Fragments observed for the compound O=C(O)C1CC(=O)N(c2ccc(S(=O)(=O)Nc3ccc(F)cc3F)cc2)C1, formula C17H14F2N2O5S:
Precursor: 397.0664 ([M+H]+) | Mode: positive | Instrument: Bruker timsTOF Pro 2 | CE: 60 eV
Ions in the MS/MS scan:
       m/z intensidad asignación
   106.065        999     C7H8N+
   105.058        508     C7H7N+
   128.031        202   C6H4F2N+
   101.020        195
   129.039        181
   130.066        122
   205.073        118
   104.050        113     C7H6N+
    77.039         97      C6H5+
   158.060         80   C10H8NO+
   117.057         71     C8H7N+
   132.080         68    C9H10N+
    79.054         62      C6H7+
   204.065         61 C11H10NO3+
   120.045         57
   159.068         54   C10H9NO+
   132.045         38    C8H6NO+
   103.055         24
   153.025         21
CCS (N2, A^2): 190.8
